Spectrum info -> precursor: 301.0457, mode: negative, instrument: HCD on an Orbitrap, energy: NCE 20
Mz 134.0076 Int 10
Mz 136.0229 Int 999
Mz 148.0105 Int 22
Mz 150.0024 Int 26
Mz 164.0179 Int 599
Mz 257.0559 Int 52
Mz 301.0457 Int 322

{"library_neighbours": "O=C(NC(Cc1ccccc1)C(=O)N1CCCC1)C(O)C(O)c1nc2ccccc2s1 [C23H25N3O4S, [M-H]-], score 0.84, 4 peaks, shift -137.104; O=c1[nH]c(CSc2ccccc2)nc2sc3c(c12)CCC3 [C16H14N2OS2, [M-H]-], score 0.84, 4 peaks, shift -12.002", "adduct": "[M-H]-", "neutral_mass": "302.0525", "candidate_formulas": "C15H8F6 (-0.1 ppm), C9H19ClN2O3S2 (+1.4 ppm), C15H11FN2O2S (+1.5 ppm), C14H13ClF2O3 (+2.8 ppm), C8H15ClN2O8 (+4.2 ppm); 29 CHNOPSFCl formulas within 5 ppm", "formula": "C15H11FN2O2S", "fragments": "257.0559 C14H10FN2S-; 164.0179 C8H6NOS-; 136.0229 C7H6NS-", "smiles": "O=C(Cn1c(=O)sc2ccccc21)Nc1cccc(F)c1"}
